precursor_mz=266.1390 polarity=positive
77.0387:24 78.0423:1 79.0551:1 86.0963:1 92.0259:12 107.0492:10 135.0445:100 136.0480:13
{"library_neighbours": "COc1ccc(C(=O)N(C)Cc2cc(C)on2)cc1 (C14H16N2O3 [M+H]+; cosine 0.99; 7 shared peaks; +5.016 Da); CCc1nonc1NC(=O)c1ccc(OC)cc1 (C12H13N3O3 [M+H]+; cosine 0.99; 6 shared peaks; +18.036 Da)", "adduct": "[M+H]+", "formula": "C14H19NO4", "diagnostic_ions": "135.0445 = methylenedioxybenzyl or methoxybenzoyl; 77.0387 = phenyl", "smiles": "c1(C(=O)NC(C(=O)O)C(C)(C)C)ccc(OC)cc1", "instrument": "Bruker timsTOF Pro 2", "collision_energy": "20/40/60 eV combined", "ccs": "160.2"}
